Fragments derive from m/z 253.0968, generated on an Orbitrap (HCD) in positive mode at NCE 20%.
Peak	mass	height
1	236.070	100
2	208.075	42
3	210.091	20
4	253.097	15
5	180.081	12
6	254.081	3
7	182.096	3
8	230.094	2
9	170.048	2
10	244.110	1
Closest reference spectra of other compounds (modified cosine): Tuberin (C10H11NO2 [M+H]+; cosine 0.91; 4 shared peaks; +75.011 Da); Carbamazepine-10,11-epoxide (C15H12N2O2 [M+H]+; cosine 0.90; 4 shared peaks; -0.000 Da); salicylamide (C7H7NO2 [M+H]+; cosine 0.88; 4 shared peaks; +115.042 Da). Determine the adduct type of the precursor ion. [M+H]+. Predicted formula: C15H12N2O2. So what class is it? Organoheterocyclic compounds > Benzazepines > Dibenzazepines. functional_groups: ketone; urea; benzene ring. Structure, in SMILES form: C1(=O)Cc2ccccc2N(C(N)=O)c2ccccc21. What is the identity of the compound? Oxcarbazepine.
